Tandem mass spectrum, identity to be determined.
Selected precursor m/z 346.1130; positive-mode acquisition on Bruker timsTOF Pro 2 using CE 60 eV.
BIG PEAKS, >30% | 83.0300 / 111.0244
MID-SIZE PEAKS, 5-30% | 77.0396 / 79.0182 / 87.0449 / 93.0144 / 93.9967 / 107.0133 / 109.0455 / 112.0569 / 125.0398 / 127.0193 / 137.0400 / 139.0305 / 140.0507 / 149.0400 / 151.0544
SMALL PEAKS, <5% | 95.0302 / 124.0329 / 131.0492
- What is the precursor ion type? [M+H]+
- From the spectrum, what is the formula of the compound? C15H20FNO5S
- SMILES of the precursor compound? CN(C1CCC1)S(=O)(=O)c1ccc(OCCCC(=O)O)c(F)c1
